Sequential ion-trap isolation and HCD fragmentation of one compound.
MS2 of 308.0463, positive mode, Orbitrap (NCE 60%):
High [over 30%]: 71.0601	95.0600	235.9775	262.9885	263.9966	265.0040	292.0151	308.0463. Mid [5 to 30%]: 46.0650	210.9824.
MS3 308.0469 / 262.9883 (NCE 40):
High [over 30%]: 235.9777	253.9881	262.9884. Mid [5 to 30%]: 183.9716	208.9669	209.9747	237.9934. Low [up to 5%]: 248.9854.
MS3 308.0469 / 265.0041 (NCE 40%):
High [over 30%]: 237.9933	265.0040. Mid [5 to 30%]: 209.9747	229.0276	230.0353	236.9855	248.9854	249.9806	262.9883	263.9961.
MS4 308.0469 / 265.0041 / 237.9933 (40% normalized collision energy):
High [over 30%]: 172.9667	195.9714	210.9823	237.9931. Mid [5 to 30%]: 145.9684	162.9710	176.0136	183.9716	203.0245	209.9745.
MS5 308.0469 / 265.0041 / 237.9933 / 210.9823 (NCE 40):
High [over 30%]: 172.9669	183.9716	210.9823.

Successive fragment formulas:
C13H12Cl2N5+, minus C2H7N gives C11H5Cl2N4+
C13H12Cl2N5+, minus C2H5N gives C11H7Cl2N4+, minus CHN gives C10H6Cl2N3+, minus CHN gives C9H5Cl2N2+
{"adduct": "[M+H]+", "formula": "C13H11Cl2N5", "smiles": "CN(C)c1ncnc2c1cnn2-c1ccc(Cl)c(Cl)c1"}
